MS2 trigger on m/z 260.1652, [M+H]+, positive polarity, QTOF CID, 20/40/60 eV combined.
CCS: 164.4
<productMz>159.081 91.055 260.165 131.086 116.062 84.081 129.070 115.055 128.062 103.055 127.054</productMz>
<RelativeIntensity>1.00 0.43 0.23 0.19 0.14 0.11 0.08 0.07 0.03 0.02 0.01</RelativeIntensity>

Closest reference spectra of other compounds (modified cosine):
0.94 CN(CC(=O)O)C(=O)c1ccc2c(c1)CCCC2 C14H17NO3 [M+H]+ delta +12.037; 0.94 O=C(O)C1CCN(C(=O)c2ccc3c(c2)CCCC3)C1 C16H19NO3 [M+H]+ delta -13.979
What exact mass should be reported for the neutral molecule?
259.1572
Candidate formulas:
C13H22FNO3 (-1.7 ppm), C16H21NO2 (+2.7 ppm), C6H19F2N7O2 (+4.2 ppm), C11H21F4NO (+7.7 ppm), C9H18FN7O (+8.6 ppm); 7 CHNOPSFCl formulas within 10 ppm
Molecular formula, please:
C16H21NO2
Give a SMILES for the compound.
O=C(c1ccc2c(c1)CCCC2)N1CCCC1CO
